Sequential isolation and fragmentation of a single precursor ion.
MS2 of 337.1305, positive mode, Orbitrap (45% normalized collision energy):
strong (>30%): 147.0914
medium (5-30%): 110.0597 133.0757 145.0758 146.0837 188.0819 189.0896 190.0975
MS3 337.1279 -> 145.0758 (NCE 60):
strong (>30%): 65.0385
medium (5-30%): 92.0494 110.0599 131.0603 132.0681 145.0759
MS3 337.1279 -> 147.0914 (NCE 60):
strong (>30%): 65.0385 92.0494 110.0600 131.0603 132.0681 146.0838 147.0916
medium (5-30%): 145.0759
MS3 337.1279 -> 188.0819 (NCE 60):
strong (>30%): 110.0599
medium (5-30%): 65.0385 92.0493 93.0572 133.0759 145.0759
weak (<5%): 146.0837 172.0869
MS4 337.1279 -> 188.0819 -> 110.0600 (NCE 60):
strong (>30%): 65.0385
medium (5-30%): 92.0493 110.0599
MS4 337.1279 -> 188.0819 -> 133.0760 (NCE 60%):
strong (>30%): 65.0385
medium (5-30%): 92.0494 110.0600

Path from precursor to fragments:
C18H17N4O3+ -(C9H8N2O3)-> C9H9N2+
C18H17N4O3+ -(C9H6N2O3)-> C9H11N2+
C18H17N4O3+ -(C8H7NO2)-> C10H10N3O+ -(C2HNO)-> C8H9N2+
adduct: [M+H]+
formula: C18H16N4O3
smiles: Cc1ccn2c(C(=O)NN=Cc3ccc4c(c3)OCO4)c(C)nc2c1
